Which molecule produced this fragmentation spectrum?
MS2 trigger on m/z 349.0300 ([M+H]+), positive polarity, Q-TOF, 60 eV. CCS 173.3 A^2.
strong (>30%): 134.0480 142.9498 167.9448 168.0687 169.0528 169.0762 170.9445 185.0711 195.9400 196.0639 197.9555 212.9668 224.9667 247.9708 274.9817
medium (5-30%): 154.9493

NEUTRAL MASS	348.0222
PRECURSOR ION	C14H14BrN4O2+
FRAGMENTS	247.9708 C11H7BrNO+, 224.9667 C8H6BrN2O+, 169.0762 C11H9N2+, 168.0687 C11H8N2+, 167.9448 C6H3BrN+
FORMULA	C14H13BrN4O2
RDBE	10
GROUPS	benzene ring; pyrrolidine; aryl bromide
SMILES	Cc1noc(C2CCN(c3nc4cc(Br)ccc4o3)C2)n1
